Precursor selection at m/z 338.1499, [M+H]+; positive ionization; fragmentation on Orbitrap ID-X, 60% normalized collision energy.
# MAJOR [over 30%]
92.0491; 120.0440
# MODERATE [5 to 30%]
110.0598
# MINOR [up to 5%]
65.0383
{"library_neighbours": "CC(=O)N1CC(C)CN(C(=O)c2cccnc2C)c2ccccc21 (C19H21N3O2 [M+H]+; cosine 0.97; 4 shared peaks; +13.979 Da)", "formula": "C19H19N3O3", "groups": "amide, benzene ring, pyridine", "smiles": "Cc1ccc(C(=O)NCCCNc2cc(=O)oc3ccccc23)cn1"}
